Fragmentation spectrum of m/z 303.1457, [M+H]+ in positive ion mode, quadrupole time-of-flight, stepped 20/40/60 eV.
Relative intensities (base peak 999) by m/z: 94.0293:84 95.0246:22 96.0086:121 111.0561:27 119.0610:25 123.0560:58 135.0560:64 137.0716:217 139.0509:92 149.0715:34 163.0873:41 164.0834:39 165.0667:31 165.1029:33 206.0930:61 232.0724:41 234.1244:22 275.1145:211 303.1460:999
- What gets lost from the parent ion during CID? C2H4 (ethylene) to 275.1145
- Determine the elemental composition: C15H18N4O3
- What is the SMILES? CCOc1cccc(N2CCN(C(=O)c3ccon3)CC2)n1
